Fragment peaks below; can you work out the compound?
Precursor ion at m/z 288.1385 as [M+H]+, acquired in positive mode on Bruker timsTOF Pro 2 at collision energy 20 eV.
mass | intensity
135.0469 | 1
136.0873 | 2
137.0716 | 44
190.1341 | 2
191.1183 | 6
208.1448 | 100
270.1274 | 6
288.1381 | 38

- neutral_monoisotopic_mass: 287.1304
- Elemental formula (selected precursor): C12H22N3O3S+
- Which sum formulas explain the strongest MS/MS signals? 270.1274 C12H20N3O2S+, 208.1448 C11H18N3O+, 191.1183 C11H15N2O+, 137.0716 C7H9N2O+
- Which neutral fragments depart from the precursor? H2O (water) to 270.1274
- Composition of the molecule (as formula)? C12H21N3O3S
- Annotated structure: CC(C)c1cc(C(=O)NCC(C)(C)S(C)(=O)=O)n[nH]1
- Name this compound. N-(2-methanesulfonyl-2-methylpropyl)-5-(propan-2-yl)-1H-pyrazole-3-carboxamide
